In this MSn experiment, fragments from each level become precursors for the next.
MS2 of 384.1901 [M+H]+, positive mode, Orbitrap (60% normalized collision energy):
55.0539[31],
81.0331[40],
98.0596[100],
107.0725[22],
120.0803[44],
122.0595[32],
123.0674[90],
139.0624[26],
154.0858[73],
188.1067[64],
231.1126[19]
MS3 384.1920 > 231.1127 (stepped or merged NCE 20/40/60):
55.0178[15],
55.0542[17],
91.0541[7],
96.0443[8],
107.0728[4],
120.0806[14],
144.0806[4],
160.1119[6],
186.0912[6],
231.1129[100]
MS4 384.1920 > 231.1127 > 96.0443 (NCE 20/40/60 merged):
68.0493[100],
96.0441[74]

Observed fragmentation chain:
C21H26N3O4+ -(C8H11NO2)-> C13H15N2O2+ -(C8H9NO)-> C5H6NO+
Write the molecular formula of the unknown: C21H25N3O4. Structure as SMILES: COc1ccc(NC(=O)NCC2CC(=O)N(c3ccc(C)cc3)C2)cc1OC.
